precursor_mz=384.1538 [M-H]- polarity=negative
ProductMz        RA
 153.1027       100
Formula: C18H22F3N3O3
Precursor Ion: C18H21F3N3O3-
Fragments: 153.1027 C8H13N2O-
Rdbe: 8
Smiles: O=C(NC1CC1)C1CCCN1C(=O)NCCc1ccc(OC(F)(F)F)cc1
Instrument: Orbitrap ID-X
Collision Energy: NCE 20
